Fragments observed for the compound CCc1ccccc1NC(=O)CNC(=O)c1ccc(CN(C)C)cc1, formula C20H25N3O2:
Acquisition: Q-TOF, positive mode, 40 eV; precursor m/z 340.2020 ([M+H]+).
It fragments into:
- MEDIUM, 5-30%: 90.0470 [C7H6+]	91.0544 [C7H7+]	106.0655 [C7H8N+]	148.0760 [C9H10NO+]	161.0835 [C10H11NO+]	162.0913 [C10H12NO+]	238.1233	277.1340 [C18H17N2O+]
- LARGE, above 30% of base peak: 118.0417	119.0495 [C8H7O+]	120.0811 [C8H10N+]	146.0603 [C9H8NO+]
